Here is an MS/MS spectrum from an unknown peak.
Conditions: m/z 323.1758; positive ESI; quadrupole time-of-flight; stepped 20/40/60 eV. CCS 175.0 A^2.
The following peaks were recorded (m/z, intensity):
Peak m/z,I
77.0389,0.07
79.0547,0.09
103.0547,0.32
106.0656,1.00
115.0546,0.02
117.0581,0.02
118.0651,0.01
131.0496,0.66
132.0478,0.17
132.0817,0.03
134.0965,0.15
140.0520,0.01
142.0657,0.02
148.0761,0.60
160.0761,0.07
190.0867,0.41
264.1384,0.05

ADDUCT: [M+H]+
FORMULA: C20H22N2O2
SMILES: CC(=O)NC(CC(=O)N1CCCc2ccccc21)c1ccccc1
NAME: N-[3-oxo-1-phenyl-3-(1,2,3,4-tetrahydroquinolin-1-yl)propyl]acetamide
